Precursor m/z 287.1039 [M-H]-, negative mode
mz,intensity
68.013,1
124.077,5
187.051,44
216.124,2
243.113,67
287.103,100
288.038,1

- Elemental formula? C15H16N2O4
- Elucidated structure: CC(C)(C)c1nc(C(=O)Nc2cccc(C(=O)O)c2)co1
- Instrument: Bruker timsTOF Pro 2
- Which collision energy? 20 eV
- CCS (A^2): 195.4
